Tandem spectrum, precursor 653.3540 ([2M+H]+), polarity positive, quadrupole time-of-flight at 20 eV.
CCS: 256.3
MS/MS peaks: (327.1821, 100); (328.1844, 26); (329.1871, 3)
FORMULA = C18H22N4O2
PRECURSOR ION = C36H45N8O4+
